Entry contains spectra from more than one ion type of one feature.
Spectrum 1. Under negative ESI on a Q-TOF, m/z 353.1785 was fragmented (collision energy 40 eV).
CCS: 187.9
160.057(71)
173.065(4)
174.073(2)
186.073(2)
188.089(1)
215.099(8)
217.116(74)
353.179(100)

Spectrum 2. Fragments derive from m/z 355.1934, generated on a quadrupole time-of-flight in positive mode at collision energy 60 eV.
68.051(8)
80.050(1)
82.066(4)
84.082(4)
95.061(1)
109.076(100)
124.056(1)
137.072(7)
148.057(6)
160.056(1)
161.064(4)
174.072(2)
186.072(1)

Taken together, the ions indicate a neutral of 354.1858 from 353.1785 as [M-H]-, 354.1861 from 355.1934 as [M+H]+.
{"formula": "C20H23FN4O", "fragments": "from the [M+H]+ precursor, 161.064 C10H8FN+, 148.057 C9H7FN+, 137.072 C7H9N2O+, 109.076 C6H9N2+, 68.051 C4H6N+", "smiles": "Cc1nn(C)cc1CC(=O)N1CCC(c2c[nH]c3ccc(F)cc23)CC1"}
